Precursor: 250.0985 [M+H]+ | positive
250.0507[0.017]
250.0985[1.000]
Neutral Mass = 249.0914
Formula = C12H12FN3O2
Instrument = Orbitrap ID-X
Collision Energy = NCE 20%
